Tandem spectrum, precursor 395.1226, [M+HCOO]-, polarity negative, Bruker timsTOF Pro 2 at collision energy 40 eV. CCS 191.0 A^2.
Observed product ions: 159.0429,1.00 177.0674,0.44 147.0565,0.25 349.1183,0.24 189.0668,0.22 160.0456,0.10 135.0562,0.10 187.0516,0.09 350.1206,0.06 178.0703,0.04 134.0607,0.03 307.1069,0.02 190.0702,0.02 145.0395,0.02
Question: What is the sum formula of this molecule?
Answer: C18H17F3N2O2
Question: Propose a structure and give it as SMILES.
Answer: N(C(C)=O)c1cccc(C(=O)NCCc2ccc(C(F)(F)F)cc2)c1
Question: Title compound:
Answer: 3-acetamido-N-{2-[4-(trifluoromethyl)phenyl]ethyl}benzamide
